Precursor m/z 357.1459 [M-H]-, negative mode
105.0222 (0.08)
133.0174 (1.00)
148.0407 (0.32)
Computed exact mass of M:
358.1529
Possible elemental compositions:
C19H22N2O5 (+0.9 ppm), C18H27ClO5 (-4.3 ppm), C11H23FN4O8 (+8.9 ppm), C15H32FO2PS2 (-9.4 ppm); 77 CHNOPSFCl formulas within 10 ppm
What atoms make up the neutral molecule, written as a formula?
C19H22N2O5
Which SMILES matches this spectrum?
COc1cc(C#N)ccc1OCC(=O)N1C(C(=O)O)CC2CCCCC21
Instrument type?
Bruker timsTOF Pro 2
Collision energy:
40 eV
Collision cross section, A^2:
188.1
